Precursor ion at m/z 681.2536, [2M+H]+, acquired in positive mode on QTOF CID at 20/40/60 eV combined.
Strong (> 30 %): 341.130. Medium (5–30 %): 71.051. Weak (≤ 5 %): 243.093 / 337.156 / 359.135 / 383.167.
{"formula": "C19H17FN2O3", "fragments": "341.130 C19H18FN2O3+; 243.093 C14H12FN2O+; 71.051 C4H7O+", "groups": "amide; nitrile; benzene ring; aryl fluoride", "smiles": "N#Cc1cccc(COc2ccc(NC(=O)C3CCCO3)cc2F)c1"}
